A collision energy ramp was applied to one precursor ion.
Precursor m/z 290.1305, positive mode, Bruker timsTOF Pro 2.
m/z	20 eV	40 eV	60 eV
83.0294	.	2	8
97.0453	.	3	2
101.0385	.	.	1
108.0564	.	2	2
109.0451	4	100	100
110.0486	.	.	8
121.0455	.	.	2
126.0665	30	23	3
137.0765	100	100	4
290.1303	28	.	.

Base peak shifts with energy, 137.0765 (C9H10F+) first, then 109.0451 (C7H6F+) at the top of the ramp.
- Anyone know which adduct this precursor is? [M+H]+
- Elemental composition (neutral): C15H16FN3O2
- Structure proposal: Cc1cc(NC(=O)C(C)(C)c2ccc(F)cc2)nc(=O)[nH]1
